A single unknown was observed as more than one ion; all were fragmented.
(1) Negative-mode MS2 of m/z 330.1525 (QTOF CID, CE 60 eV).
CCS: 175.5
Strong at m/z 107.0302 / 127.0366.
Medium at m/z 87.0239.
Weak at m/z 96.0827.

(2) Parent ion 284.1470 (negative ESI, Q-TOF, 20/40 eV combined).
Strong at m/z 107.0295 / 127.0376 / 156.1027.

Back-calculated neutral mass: 285.1543 from 330.1525 as [M+HCOO]-, 285.1543 from 284.1470 as [M-H]-.
{"formula": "C15H21F2NO2", "fragments": "from the [M-H]- precursor, 156.1027 C8H14NO2-, 127.0376 C7H5F2-, 107.0295 C7H4F-", "smiles": "CC(C)(C)CC(CO)NC(=O)Cc1ccc(F)c(F)c1"}
